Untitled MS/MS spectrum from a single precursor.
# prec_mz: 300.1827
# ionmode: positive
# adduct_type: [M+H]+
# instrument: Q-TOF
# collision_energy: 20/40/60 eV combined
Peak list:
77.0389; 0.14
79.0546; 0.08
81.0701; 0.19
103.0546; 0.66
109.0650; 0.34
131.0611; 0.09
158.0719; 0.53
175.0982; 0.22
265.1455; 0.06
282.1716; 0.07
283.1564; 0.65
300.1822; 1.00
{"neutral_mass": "299.1746", "fragments": "283.1564 C16H19N4O+, 175.0982 C9H11N4+, 158.0719 C9H8N3+, 109.0650 C7H9O+, 81.0701 C6H9+", "neutral_losses": "H3N (ammonia) to 283.1564", "diagnostic_ions": "77.0389 = phenyl", "formula": "C16H21N5O", "rdbe": "9", "groups": "amide, secondary amine, benzene ring", "smiles": "NC(=O)C1CCCCC1NCc1ncn(-c2ccccc2)n1"}
